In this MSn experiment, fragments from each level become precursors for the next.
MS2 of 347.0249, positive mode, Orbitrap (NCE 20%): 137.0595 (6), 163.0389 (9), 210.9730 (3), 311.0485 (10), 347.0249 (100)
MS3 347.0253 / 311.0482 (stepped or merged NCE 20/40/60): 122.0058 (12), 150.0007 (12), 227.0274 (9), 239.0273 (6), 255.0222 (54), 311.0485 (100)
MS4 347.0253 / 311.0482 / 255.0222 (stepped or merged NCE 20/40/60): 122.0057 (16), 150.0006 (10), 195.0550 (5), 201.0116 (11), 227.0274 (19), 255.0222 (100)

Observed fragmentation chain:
C16H12ClN2O3S+, minus ClH gives C16H11N2O3S+, minus C3H4O gives C13H7N2O2S+
{"adduct": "[M+H]+", "formula": "C16H11ClN2O3S", "smiles": "c1(Cl)ccc(NC(=O)c2ccc3c(c2)OCCO3)c2scnc12"}
